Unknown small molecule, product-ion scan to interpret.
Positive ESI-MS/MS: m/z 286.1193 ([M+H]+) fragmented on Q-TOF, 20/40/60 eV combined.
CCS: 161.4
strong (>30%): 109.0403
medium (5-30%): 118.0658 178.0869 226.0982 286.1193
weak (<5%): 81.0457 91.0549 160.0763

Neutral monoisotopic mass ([M+H]+): 286.1193 - 1.0073 = 285.1120 Da
There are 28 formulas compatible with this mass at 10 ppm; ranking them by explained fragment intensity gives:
C12H16FN3O4 -1.6 ppm, 100%
C15H15N3O3 +2.4 ppm, 100%
C10H16ClN7O +5.4 ppm, 100%
Tie-break: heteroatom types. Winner C15H15N3O3 (+2.4 ppm, RDBE 10); runner-up C12H16FN3O4 needs more element kinds.
Assigned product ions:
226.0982 C13H12N3O+, loss of acetic acid (C2H4O2)
178.0869 C10H12NO2+, loss of C5H4N2O
160.0763 C10H10NO+, loss of C5H6N2O2
118.0658 C8H8N+, loss of C7H8N2O3
109.0403 C5H5N2O+, loss of C10H11NO2
Here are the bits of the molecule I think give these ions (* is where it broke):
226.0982 *C1CN(C(=O)c2n[nH]cc2C)c2ccccc21
178.0869 *N1CC(CC(=O)O)c2ccccc21
118.0658 *C1CN(*)c2ccccc21
109.0403 *C(=O)c1n[nH]cc1C
Best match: O=C(c1n[nH]cc1C)N1CC(CC(=O)O)c2ccccc21 [C15H15N3O3]
